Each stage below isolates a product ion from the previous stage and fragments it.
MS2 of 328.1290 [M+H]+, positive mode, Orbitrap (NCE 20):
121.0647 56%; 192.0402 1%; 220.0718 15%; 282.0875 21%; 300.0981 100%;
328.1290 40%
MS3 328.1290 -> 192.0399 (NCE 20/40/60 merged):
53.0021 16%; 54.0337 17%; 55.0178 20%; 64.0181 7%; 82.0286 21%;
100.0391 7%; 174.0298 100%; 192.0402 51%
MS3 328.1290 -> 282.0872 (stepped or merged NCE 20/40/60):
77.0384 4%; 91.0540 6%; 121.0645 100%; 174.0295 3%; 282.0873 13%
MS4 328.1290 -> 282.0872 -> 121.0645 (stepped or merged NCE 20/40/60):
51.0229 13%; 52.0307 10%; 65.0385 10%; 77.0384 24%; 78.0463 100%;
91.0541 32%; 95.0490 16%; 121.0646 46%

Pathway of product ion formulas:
C17H18N3O4+ -(C9H12O)-> C8H6N3O3+
C17H18N3O4+ -(C2H6O)-> C15H12N3O3+ -(C7H3N3O2)-> C8H9O+
- What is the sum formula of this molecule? C17H17N3O4
- Canonical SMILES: CCOC(=O)c1c[nH]c2c(cnn2Cc2ccc(OC)cc2)c1=O
